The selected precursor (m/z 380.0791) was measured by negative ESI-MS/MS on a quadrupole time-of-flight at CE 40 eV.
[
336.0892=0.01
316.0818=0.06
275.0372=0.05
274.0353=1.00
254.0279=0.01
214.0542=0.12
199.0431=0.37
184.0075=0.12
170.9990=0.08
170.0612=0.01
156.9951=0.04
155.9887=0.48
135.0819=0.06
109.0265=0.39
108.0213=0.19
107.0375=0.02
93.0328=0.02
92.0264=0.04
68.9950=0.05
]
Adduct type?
[M-H]-
Neutral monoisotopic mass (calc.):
381.0858
Predicted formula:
C15H18F3NO5S
What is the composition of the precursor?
C15H17F3NO5S-
Note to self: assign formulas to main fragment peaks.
274.0353 C11H10F2NO3S-; 155.9887 C6H4O3S-; 109.0265 C4H4F3-
What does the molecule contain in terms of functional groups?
carboxylic acid; sulfonamide; benzene ring; pyrrolidine; trifluoromethyl
Connectivity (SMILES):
CC(C)Oc1ccc(S(=O)(=O)N2CCC(C(=O)O)(C(F)(F)F)C2)cc1
Compound:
1-[4-(propan-2-yloxy)benzenesulfonyl]-3-(trifluoromethyl)pyrrolidine-3-carboxylic acid
